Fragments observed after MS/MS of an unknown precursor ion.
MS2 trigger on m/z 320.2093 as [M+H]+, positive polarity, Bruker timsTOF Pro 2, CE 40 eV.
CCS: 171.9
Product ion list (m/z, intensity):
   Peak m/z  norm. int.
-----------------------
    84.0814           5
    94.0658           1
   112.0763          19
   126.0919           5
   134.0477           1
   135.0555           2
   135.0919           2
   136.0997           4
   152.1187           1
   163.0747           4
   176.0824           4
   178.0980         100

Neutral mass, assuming [M+H]+: 320.2093 - 1.0073 = 319.2020 Da.
For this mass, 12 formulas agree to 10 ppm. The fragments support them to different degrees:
C16H25N5O2 +3.8 ppm, 100%
C11H26ClN9 +6.4 ppm, 99%
C11H23F2N9 -7.6 ppm, 94%
Although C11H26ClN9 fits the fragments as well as C16H25N5O2 does, the formula is C16H25N5O2 (+3.8 ppm, RDBE 7).
Product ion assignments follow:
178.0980 C9H12N3O+, loss of C7H14N2O
176.0824 C9H10N3O+, loss of C7H16N2O
136.0997 C8H12N2+, loss of C8H14N3O2
126.0919 C7H12NO+, loss of C9H14N4O
112.0763 C6H10NO+, loss of C10H16N4O
84.0814 C5H10N+, loss of C11H16N4O2; tetrahydropyridinium (piperidine type)
Structural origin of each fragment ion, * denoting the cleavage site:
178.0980 *C(=O)NCc1ccnc(N(C)C)c1
176.0824 *C(=O)NCc1ccnc(N(C)C)c1
136.0997 *Cc1ccnc(N(C)C)c1
126.0919 *CCC(CC*)C(=O)NC
Correct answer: CNC(=O)C1CCN(C(=O)NCc2ccnc(N(C)C)c2)CC1 with formula C16H25N5O2
